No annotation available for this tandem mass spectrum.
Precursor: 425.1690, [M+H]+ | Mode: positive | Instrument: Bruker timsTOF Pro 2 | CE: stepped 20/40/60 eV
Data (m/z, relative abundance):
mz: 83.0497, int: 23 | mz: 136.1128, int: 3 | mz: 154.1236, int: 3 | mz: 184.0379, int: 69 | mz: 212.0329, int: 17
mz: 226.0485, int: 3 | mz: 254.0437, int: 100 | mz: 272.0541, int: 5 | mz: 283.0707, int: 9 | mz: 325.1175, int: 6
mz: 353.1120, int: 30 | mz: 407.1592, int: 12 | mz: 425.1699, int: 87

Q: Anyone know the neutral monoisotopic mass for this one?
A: 424.1610
Q: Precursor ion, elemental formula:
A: C21H24F3N2O4+
Q: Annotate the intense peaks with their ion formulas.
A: 407.1592 C21H22F3N2O3+; 353.1120 C17H16F3N2O3+; 325.1175 C18H17N2O4+; 226.0485 C11H7F3NO+; 212.0329 C10H5F3NO+; 184.0379 C9H5F3N+; 83.0497 C5H7O+
Q: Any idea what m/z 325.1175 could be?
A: C18H17N2O4+
Q: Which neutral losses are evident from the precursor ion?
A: H2O (water) to 407.1592
Q: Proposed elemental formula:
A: C21H23F3N2O4
Q: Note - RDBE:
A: 10
Q: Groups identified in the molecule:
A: amide, benzene ring, morpholine, trifluoromethyl
Q: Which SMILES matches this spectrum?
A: C1N(C(=O)c2nc(-c3cccc(C(F)(F)F)c3)oc2C)CC2(CCOC2)OC1(C)C
